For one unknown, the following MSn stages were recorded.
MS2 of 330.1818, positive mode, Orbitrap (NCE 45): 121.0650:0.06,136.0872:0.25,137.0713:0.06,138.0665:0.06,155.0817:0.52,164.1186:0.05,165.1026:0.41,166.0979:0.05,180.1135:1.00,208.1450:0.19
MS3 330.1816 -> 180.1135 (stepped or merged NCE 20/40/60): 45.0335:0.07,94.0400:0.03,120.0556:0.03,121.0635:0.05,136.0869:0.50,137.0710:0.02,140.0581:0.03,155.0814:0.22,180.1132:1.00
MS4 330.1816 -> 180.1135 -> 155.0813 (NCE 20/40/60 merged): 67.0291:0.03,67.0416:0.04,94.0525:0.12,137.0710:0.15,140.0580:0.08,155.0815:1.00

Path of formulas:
C18H24N3O3+ -(C9H10O2)-> C9H14N3O+
{"adduct": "[M+H]+", "formula": "C18H23N3O3", "smiles": "CCn1nc(C(C)C)cc1C(=O)N1CCOc2cc(O)ccc2C1", "name": "4-[1-ethyl-3-(propan-2-yl)-1H-pyrazole-5-carbonyl]-2,3,4,5-tetrahydro-1,4-benzoxazepin-8-ol"}
